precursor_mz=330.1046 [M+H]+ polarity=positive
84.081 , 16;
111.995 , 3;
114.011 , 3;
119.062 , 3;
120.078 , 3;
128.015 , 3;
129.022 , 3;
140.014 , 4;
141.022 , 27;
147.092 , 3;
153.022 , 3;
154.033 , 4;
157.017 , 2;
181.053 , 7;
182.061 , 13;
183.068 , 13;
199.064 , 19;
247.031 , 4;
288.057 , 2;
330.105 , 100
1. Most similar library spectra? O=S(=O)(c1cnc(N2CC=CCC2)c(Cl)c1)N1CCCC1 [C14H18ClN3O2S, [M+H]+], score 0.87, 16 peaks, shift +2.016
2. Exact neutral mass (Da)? 329.0965
3. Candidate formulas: C22H16ClN (+0.6 ppm), C18H17FNO2P (-2.3 ppm), C14H20ClN3O2S (+2.6 ppm); 64 CHNOPSFCl formulas within 10 ppm
4. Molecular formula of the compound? C14H20ClN3O2S
5. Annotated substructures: sulfonamide; pyridine; piperidine; pyrrolidine; aryl chloride
6. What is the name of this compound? 3-chloro-2-(piperidin-1-yl)-5-(pyrrolidine-1-sulfonyl)pyridine
7. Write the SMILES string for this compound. O=S(=O)(c1cnc(N2CCCCC2)c(Cl)c1)N1CCCC1
8. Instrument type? Bruker timsTOF Pro 2
9. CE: stepped 20/40/60 eV
10. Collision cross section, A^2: 178.9
